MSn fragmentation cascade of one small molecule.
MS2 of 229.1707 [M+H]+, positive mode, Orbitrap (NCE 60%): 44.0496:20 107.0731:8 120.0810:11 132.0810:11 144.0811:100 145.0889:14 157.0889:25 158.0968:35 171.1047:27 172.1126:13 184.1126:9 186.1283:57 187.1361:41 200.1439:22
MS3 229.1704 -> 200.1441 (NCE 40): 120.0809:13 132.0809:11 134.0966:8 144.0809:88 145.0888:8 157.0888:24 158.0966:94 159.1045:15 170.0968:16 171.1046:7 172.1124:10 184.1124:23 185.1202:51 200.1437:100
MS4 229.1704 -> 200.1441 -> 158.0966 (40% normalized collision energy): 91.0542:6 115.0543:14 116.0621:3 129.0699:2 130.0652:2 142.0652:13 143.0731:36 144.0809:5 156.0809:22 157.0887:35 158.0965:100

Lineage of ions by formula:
C15H21N2+ -(CH3N)-> C14H18N+ -(C3H6)-> C11H12N+
1. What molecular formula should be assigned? C15H20N2
2. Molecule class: Benzodiazepines / 1,4-benzodiazepines
3. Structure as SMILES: c1ccc2c3c1C1CCCC1CN3CCNC2
4. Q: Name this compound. Vabicaserin
